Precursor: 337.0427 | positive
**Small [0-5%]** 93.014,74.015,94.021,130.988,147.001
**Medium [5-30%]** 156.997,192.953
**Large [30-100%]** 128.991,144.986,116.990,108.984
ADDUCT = [M+H]+
NEUTRAL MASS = 336.0347
FORMULA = C12H14ClFN2O4S
SMILES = COC1CC(C(N)=O)N(S(=O)(=O)c2c(F)cccc2Cl)C1
INSTRUMENT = Bruker timsTOF Pro 2
COLLISION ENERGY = 60 eV
CCS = 164.3
